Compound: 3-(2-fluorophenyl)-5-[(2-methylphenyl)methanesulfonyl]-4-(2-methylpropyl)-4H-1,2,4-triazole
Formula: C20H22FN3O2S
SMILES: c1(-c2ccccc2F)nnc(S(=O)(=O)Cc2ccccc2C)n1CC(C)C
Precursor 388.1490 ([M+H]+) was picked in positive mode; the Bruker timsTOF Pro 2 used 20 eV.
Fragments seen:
strong (>30%): 105.070 268.125 324.188 388.149
medium (5-30%): 122.041 178.104 332.087
weak (<5%): 147.092 176.063 220.125
Ion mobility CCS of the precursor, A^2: 183.2
